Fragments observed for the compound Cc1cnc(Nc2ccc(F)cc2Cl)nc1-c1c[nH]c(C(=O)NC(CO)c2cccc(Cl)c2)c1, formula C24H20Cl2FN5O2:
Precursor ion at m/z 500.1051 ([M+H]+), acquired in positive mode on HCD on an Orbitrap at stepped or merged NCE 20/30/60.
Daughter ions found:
Masse 131.0604 Int. 12
Masse 146.0713 Int. 9
Masse 225.0700 Int. 9
Masse 265.0885 Int. 46 [C15H10FN4+]
Masse 266.0965 Int. 10
Masse 274.0543 Int. 10
Masse 293.0836 Int. 11 [C16H10FN4O+]
Masse 301.0654 Int. 12 [C15H11ClFN4+]
Masse 311.0941 Int. 10
Masse 329.0607 Int. 50
Masse 347.0710 Int. 100
Masse 500.1046 Int. 33 [C24H21Cl2FN5O2+]
